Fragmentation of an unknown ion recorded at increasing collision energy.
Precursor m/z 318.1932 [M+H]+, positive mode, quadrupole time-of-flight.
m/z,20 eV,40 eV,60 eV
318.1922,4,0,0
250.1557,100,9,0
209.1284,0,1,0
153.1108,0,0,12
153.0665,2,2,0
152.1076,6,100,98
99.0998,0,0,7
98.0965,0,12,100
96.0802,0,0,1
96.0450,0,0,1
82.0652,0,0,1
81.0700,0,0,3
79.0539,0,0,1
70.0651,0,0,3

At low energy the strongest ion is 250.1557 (C13H20N3O2+), but at high energy 98.0965 (C6H12N+) outgrows it.
Peak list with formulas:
250.1557 C13H20N3O2+; 152.1076 C9H14NO+; 98.0965 C6H12N+
State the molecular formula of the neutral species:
C16H23N5O2
Exam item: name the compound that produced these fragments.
4-(3-methyl-1,2,4-oxadiazol-5-yl)-1-{2-[(1H-pyrazol-1-yl)methyl]piperidin-1-yl}butan-1-one
Report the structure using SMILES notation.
Cc1noc(CCCC(=O)N2CCCCC2Cn2cccn2)n1
